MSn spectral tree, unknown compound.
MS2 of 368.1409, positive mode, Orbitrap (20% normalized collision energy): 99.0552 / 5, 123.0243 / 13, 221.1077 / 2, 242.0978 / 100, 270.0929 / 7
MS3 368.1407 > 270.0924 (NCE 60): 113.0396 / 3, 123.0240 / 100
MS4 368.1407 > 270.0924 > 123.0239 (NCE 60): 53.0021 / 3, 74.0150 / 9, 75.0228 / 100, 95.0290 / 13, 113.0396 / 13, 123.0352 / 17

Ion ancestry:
C20H19FN3O3+ -(C4H6N2O)-> C16H13FNO2+ -(C9H9NO)-> C7H4FO+
Q: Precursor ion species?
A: [M+H]+
Q: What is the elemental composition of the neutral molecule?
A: C20H18FN3O3
Q: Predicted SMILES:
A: Cc1cc(NC(=O)C(Cc2ccccc2)NC(=O)c2ccccc2F)no1
